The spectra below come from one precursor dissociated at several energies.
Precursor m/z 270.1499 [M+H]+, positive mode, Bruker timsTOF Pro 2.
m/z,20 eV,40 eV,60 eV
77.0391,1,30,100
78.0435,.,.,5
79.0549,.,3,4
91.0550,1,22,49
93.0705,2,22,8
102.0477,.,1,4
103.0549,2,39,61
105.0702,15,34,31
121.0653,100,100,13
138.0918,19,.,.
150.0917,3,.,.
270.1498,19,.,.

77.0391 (C6H5+) becomes the base peak at high energy, while 121.0653 (C8H9O+) holds that role at low energy.
Which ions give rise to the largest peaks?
138.0918 C8H12NO+, 121.0653 C8H9O+, 105.0702 C8H9+, 103.0549 C8H7+, 93.0705 C7H9+, 91.0550 C7H7+, 77.0391 C6H5+
What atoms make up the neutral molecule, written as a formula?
C17H19NO2
Structure, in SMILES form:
Cc1ccc(CC(=O)NCCc2ccc(O)cc2)cc1
